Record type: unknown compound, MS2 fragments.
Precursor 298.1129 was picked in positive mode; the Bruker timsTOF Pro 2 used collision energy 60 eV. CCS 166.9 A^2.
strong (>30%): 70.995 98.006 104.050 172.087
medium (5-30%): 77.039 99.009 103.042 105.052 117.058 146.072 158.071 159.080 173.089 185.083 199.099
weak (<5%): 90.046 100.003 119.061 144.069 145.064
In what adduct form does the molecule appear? [M+H]+. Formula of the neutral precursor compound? C15H15N5S. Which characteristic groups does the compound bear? tertiary amine; benzene ring; thiazole. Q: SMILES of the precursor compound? c1ccc(-c2nnc3n2CCN(Cc2cscn2)C3)cc1.
